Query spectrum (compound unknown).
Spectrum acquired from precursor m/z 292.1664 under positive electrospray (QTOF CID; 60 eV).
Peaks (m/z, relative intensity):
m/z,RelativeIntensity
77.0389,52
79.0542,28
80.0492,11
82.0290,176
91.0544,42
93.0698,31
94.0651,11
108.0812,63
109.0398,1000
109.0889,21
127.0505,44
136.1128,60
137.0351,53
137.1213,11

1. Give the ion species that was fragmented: [M+H]+
2. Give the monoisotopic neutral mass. 291.1583
3. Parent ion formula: C15H22N3O3+
4. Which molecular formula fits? C15H21N3O3
5. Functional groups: amide, alcohol, methoxy, piperidine, pyrimidine
6. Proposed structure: COc1cnc(C(=O)N2CCC3(O)CCCCC3C2)nc1
